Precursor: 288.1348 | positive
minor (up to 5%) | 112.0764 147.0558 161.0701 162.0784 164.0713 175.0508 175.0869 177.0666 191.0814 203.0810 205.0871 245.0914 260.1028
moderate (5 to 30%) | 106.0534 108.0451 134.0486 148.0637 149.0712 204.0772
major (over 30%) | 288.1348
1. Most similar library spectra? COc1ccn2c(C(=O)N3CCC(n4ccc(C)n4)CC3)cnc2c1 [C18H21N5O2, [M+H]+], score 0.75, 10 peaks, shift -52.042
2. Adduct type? [M+H]+
3. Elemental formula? C15H17N3O3
4. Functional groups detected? amide; methoxy; pyridine; morpholine; imidazole
5. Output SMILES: COc1ccn2c(C(=O)N3CCOCC34CC4)cnc2c1
6. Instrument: Bruker timsTOF Pro 2
7. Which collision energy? 20/40/60 eV combined
8. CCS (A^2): 165.1
